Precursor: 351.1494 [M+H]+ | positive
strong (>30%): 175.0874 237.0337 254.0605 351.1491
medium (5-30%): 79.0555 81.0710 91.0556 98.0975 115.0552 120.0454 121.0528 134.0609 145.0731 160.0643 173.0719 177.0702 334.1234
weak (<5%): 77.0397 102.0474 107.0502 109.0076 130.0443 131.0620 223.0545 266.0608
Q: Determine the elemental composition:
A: C16H22N4O3S
Q: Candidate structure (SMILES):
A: c1ccc(OC)c(-n2cc(S(=O)(=O)NC3CCCC3CN)cn2)c1
Q: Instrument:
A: Bruker timsTOF Pro 2
Q: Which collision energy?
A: 20/40/60 eV combined
Q: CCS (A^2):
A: 189.4
